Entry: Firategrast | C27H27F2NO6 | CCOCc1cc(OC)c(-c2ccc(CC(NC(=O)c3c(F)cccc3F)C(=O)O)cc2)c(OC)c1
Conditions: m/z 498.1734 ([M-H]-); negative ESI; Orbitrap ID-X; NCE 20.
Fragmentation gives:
- 113.0202 <16> C6H3F2-
- 149.0277 <17> C8H4FNO-
- 190.9987 <36>
- 278.0420 <32>
- 285.1472 <5>
- 341.1373 <20>
- 384.1435 <60> C22H20F2NO3-
- 434.1761 <9> C26H25FNO4-
- 498.1715 <100> C27H26F2NO6-
